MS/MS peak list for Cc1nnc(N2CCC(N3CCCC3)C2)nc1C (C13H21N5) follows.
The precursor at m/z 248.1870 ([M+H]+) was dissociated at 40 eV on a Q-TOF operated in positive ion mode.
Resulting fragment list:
78.034 151 C5H4N+
80.037 91 C4H4N2+
84.081 611 C5H10N+
95.060 189 C5H7N2+
96.081 536 C6H10N+
108.056 81 C5H6N3+
110.072 260 C5H8N3+
110.096 68 C7H12N+
137.083 318 C6H9N4+
149.082 63 C7H9N4+
151.098 815 C7H11N4+
177.114 999 C9H13N4+
